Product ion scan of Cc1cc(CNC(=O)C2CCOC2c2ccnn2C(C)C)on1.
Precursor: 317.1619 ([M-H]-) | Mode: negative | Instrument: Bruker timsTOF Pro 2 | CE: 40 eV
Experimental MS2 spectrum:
big peaks (30-100%): 202.099 [C11H12N3O-],149.073 [C8H9N2O-],119.062 [C7H7N2-],107.062 [C6H7N2-] | mid-size peaks (5-30%): 204.113,194.094 [C9H12N3O2-],161.107,94.030 [C5H4NO-],84.047 [C4H6NO-],83.053 [C5H7O-],70.030 [C3H4NO-],67.031 [C3H3N2-]
